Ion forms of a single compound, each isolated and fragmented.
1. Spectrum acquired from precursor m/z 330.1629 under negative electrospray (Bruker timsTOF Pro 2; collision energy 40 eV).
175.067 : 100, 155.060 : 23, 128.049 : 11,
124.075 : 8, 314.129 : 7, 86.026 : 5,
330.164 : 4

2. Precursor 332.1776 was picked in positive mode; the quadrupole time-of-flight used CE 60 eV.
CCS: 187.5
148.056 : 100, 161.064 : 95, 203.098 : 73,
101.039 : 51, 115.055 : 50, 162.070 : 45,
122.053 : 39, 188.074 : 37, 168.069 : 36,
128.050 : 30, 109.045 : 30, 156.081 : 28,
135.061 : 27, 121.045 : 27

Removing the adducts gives 331.1702 from 330.1629 as [M-H]-; 331.1703 from 332.1776 as [M+H]+.
- Elemental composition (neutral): C18H22FN3O2
- Label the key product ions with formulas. from the [M+H]+ precursor, 203.098 C12H12FN2+; 161.064 C10H8FN+; 148.056 C9H7FN+; 122.053 C8H7F+; 101.039 C8H5+
- Compound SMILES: Cc1cnn(-c2ccc(C(C)NC(=O)C3CCOCC3)cc2F)c1
